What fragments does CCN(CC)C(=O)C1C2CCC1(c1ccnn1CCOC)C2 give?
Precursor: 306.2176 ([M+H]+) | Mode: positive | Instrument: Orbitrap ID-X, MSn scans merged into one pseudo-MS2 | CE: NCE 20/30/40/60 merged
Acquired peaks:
59.0491 / 21%
81.0447 / 17%
117.0572 / 27%
133.0760 / 32%
159.0916 / 45%
173.1074 / 63%
175.0867 / 67%
191.1178 / 82%
201.1022 / 58%
205.1336 / 99%
233.1285 / 100%
306.2177 / 24%
